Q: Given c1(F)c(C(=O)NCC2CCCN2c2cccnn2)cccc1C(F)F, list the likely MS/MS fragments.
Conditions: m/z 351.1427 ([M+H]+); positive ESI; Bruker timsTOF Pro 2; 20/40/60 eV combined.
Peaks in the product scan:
351.145 1.00;
162.103 0.38;
108.056 0.34;
173.021 0.30;
145.026 0.09;
134.072 0.08;
120.056 0.05;
81.045 0.05
